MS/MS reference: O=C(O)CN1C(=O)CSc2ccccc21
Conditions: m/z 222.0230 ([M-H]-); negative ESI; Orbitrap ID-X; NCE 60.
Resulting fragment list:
(57.9752;23)
(92.0501;2)
(116.0502;14)
(124.0222;6)
(134.0065;100)
(136.0221;52)
(144.0450;12)
(147.0143;4)
(148.0221;7)
(150.0377;4)
(164.0170;2)
